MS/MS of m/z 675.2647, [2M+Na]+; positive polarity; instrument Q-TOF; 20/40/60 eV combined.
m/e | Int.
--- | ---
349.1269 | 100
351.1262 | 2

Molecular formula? C17H18N4O3
